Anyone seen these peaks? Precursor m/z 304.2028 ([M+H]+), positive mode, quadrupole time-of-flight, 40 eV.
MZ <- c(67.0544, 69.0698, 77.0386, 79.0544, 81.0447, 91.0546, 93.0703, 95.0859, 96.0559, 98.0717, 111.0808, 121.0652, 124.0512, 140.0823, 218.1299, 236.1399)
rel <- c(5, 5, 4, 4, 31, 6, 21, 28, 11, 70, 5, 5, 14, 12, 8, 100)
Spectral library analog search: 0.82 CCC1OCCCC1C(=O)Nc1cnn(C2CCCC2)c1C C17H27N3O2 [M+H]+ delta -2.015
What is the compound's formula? C17H25N3O2
Assign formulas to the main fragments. 236.1399 C12H18N3O2+, 140.0823 C6H10N3O+, 124.0512 C5H6N3O+, 98.0717 C4H8N3+, 96.0559 C4H6N3+, 95.0859 C7H11+, 93.0703 C7H9+, 81.0447 C4H5N2+
What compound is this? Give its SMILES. Cc1c(NC(=O)CC2CC3CCC2O3)cnn1C1CCCC1
